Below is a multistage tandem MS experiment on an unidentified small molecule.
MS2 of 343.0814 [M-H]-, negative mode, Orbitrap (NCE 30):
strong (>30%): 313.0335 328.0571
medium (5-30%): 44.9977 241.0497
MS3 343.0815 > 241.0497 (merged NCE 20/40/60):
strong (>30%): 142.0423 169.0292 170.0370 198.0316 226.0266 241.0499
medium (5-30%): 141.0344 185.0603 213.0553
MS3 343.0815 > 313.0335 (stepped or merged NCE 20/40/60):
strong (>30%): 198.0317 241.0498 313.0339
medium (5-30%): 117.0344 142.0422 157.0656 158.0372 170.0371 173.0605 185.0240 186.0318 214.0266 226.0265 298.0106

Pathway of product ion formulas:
C18H15O7- -(C2H6)-> C16H9O7-
Question: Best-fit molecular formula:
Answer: C18H16O7
Question: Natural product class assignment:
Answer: Shikimates and Phenylpropanoids > Flavonoids > Flavones
Question: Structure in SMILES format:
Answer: COc1ccc(-c2cc(=O)c3c(O)c(OC)c(O)c(OC)c3o2)cc1
Question: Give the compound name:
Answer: Nevadensin
Question: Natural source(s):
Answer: Mentha x piperita, Limnophila geoffrayi, among others
